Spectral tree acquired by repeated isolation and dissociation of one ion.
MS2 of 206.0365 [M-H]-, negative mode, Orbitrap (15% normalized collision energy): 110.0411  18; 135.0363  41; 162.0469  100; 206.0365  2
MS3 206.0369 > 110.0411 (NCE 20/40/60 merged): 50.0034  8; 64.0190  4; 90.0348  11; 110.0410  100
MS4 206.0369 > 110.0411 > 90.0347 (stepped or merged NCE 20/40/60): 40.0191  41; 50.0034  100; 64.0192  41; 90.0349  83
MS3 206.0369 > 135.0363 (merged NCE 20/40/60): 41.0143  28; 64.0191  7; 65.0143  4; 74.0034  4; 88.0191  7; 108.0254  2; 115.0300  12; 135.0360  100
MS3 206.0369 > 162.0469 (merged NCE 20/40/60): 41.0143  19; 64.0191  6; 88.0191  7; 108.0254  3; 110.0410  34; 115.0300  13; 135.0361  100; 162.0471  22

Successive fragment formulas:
C9H5FN3O2- -(CO2)-> C8H5FN3-
formula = C9H6FN3O2
smiles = O=C(O)c1cnn(-c2ccc(F)cc2)n1
